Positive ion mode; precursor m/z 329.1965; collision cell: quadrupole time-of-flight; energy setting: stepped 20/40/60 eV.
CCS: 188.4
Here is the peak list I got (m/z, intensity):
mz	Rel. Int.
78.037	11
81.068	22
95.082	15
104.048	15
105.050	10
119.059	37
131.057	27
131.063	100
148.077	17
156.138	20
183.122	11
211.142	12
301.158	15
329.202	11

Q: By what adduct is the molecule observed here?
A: [M+H]+
Q: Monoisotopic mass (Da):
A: 328.1899
Q: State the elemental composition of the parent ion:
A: C18H25N4O2+
Q: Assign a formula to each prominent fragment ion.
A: 156.138 C9H18NO+; 148.077 C9H10NO+; 119.059 C7H7N2+; 104.048 C7H6N+
Q: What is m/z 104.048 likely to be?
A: C7H6N+
Q: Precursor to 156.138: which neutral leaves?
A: C9H7N3O
Q: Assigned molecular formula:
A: C18H24N4O2
Q: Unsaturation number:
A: 9
Q: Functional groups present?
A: methoxy; urea; pyridine; pyrazole
Q: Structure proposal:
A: C1(C2(COC)CN(C(=O)NCc3cnn4ccccc34)C2)CCC1
